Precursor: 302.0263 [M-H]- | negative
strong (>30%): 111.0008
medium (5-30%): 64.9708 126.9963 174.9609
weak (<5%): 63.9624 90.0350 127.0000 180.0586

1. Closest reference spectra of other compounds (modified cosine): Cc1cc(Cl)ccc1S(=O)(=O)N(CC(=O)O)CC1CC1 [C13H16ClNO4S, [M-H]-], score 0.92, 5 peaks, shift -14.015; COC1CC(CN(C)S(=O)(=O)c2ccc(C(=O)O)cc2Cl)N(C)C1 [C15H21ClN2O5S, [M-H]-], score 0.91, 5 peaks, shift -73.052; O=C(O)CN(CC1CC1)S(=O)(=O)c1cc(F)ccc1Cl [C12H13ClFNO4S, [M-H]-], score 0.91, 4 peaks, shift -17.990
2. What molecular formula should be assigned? C12H14ClNO4S
3. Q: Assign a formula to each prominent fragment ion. 174.9609 C6H4ClO2S-, 111.0008 C6H4Cl-, 64.9708 HO2S-
4. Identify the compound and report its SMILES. O=C(O)CN(CC1CC1)S(=O)(=O)c1cccc(Cl)c1
5. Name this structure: 2-[N-(cyclopropylmethyl)-3-chlorobenzenesulfonamido]acetic acid
6. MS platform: Bruker timsTOF Pro 2
7. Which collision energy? 60 eV
8. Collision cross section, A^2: 166.2
